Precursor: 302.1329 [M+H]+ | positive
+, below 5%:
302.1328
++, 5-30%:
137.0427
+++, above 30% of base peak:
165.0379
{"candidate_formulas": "C11H14F3N7 (-2.2 ppm), C16H19N3OS (+2.5 ppm), C21H16FN (-3.5 ppm), C14H21FNO3P (+4.4 ppm), C8H23N5O3S2 (+4.6 ppm); 33 CHNOPSFCl formulas within 10 ppm", "formula": "C16H19N3OS", "precursor_ion": "C16H20N3OS+", "fragments": "165.0379 C9H9OS+, 137.0427 C8H9S+", "groups": "amide, thioether, benzene ring, pyrazole", "smiles": "CSc1ccc(C)c(C(=O)Nc2[nH]nc(C3CC3)c2C)c1", "instrument": "Bruker timsTOF Pro 2", "collision_energy": "20 eV", "ccs": "171.9"}
